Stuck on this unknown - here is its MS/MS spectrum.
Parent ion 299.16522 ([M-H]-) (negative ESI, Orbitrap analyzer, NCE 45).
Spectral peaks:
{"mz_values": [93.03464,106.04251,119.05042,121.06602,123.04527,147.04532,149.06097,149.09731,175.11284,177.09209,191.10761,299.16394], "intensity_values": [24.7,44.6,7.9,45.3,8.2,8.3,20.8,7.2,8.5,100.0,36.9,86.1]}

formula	C19H24O3
smiles	c1cc(O)ccc1CCC(O)CCCCc1ccc(O)cc1
name	(+)-Centrolobol
